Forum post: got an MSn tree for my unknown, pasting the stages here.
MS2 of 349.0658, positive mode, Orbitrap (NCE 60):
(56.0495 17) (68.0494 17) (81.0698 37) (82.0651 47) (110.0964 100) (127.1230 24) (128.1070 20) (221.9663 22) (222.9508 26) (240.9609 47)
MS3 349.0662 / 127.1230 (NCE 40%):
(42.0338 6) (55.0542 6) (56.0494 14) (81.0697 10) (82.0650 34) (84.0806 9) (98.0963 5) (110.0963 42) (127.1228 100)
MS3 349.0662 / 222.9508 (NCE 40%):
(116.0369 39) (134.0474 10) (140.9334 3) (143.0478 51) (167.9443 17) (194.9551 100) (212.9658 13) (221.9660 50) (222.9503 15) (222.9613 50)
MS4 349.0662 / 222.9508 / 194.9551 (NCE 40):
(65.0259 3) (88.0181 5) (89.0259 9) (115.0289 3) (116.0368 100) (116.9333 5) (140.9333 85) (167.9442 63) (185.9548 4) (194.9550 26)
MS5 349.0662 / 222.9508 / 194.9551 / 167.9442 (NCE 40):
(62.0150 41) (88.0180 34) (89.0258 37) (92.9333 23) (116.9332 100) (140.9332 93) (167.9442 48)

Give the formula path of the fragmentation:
C15H18BrN4O+, minus C8H3BrN2O gives C7H15N2+
C15H18BrN4O+, minus C7H14N2 gives C8H4BrN2O+, minus CO gives C7H4BrN2+, minus CHN gives C6H3BrN+
ADDUCT: [M+H]+
FORMULA: C15H17BrN4O
SMILES: O=C(NC1CN2CCC1CC2)c1cc(Br)cc2[nH]cnc12
